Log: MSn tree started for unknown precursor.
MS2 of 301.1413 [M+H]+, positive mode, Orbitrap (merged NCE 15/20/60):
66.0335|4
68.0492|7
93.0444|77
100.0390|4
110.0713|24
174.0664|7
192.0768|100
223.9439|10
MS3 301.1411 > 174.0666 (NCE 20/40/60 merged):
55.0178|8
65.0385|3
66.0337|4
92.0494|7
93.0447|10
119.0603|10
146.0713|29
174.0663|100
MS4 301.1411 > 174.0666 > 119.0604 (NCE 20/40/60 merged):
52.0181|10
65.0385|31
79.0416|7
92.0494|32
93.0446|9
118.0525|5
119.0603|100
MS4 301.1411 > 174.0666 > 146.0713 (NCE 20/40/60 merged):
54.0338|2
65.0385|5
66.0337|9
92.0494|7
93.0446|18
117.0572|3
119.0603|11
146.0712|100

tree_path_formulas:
C14H17N6O2+ -(C5H9N3O)-> C9H8N3O+ -(C2HNO)-> C7H7N2+
C14H17N6O2+ -(C5H9N3O)-> C9H8N3O+ -(CO)-> C8H8N3+
formula	C14H16N6O2
smiles	O=C(CCC(=O)NN=Cc1ccc[nH]1)NN=Cc1ccc[nH]1
name	N'1,N'4-bis(1H-pyrrol-2-ylmethylene)succinohydrazide
